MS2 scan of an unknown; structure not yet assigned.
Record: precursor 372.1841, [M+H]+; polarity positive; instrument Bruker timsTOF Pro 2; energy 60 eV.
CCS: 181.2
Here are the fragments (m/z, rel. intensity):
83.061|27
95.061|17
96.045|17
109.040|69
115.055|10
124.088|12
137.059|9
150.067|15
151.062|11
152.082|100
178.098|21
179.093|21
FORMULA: C19H22FN5O2
SMILES: COc1ccnc(N2CCN(C(=O)NC3CC3c3ccc(F)cc3)CC2)n1
